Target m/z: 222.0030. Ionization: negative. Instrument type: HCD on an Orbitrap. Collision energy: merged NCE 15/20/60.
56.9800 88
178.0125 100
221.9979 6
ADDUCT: [M-H]-
CANDIDATE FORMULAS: C10H6FNO2S (-0.2 ppm), C5H7ClFN5S (+3.6 ppm), C13H5NOS (+4.9 ppm); 5 CHNOPSFCl formulas within 5 ppm
FORMULA: C10H6FNO2S
FRAGMENTS: 178.0125 C9H5FNS-
GROUPS: carboxylic acid, benzene ring, thiazole, aryl fluoride
SMILES: Fc1ccccc1-c1ncc(C(=O)O)s1
